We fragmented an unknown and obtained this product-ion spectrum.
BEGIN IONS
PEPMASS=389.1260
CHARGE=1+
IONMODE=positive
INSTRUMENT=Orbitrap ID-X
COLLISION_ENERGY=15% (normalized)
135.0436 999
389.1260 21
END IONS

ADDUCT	[M+H]+
FORMULA	C20H21ClN2O4
SMILES	c12cc(CN3CCN(C(=O)COc4ccc(Cl)cc4)CC3)ccc1OCO2
NAME	fipexide
